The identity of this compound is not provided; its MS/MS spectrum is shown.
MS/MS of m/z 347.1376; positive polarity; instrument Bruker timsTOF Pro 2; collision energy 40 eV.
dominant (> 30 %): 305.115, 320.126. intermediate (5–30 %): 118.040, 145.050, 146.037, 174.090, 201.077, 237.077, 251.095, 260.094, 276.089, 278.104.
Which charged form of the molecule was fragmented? [M+H]+. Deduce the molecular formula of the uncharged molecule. C17H14N8O. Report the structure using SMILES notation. Cc1nc(-c2cccc(NC(=O)c3ccnc(-n4cncn4)c3)c2)n[nH]1. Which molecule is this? N-[3-(5-methyl-1H-1,2,4-triazol-3-yl)phenyl]-2-(1H-1,2,4-triazol-1-yl)pyridine-4-carboxamide.
